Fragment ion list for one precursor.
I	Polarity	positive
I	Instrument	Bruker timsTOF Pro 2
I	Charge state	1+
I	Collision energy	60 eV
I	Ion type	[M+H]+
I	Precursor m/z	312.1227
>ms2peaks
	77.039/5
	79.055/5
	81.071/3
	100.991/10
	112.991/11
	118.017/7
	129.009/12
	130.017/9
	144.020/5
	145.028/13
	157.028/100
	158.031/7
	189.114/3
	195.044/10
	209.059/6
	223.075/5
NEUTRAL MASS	311.1149
PRECURSOR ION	C13H19ClN5O2+
FRAGMENTS	209.059 C9H10ClN4+; 130.017 C4H5ClN3+; 112.991 C4H2ClN2+
FORMULA	C13H18ClN5O2
RDBE	7
GROUPS	amide, aniline nitrogen, pyrrolidine, pyrimidine, aryl chloride
SMILES	CNC(=O)C12CCOCC1CN(c1ncnc(N)c1Cl)C2
